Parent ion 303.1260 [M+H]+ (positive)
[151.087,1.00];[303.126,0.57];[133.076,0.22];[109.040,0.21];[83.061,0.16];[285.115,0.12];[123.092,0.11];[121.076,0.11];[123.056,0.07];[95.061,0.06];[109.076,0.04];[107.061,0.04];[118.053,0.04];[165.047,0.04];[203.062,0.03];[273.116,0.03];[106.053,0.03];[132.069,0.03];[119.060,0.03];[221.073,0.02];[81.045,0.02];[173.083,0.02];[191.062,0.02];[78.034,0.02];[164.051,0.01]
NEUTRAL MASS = 302.1179
CANDIDATE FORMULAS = C15H15FN4O2 (+2.7 ppm), C11H20F2O7 (+3.4 ppm), C11H24Cl2N2O3 (+7.7 ppm), C12H21F3O3S (+7.9 ppm); 42 CHNOPSFCl formulas within 10 ppm
FORMULA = C15H15FN4O2
PRECURSOR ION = C15H16FN4O2+
FRAGMENTS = 285.115 C15H14FN4O+, 151.087 C8H11N2O+, 133.076 C8H9N2+, 109.040 C5H5N2O+, 83.061 C4H7N2+
SMILES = Cn1ccnc1C1OCCC1Nc1nc2cc(F)ccc2o1
INSTRUMENT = Bruker timsTOF Pro 2
COLLISION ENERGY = stepped 20/40/60 eV
CCS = 165.6
